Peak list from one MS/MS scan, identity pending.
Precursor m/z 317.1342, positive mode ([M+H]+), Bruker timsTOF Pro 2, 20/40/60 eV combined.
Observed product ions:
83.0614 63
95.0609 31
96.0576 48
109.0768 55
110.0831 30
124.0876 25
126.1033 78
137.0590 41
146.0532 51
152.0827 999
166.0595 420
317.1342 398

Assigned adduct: [M+H]+. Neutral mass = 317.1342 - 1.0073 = 316.1269 Da.
Formula: C12H15F3N6O, +3.1 ppm, RDBE 7 (one of 52 candidates at 10 ppm).
Assigned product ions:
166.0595 C5H7F3N3+, loss of C7H9N3O
152.0827 C7H10N3O+, loss of C5H6F3N3
126.1033 C6H12N3+, loss of C6H4F3N3O
95.0609 C5H7N2+, loss of C7H9F3N4O
83.0614 C4H7N2+, loss of C8H9F3N4O
Fragmentation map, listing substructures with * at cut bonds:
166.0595 *Nc1ccn(CC(F)(F)F)n1
152.0827 *C(=O)Nc1c(C)nn(C)c1C
126.1033 *Nc1c(C)nn(C)c1C
83.0614 *Cn1ccc(*)n1
The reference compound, C(F)(F)(F)Cn1ccc(NC(=O)Nc2c(C)nn(C)c2C)n1, has the formula C12H15F3N6O.
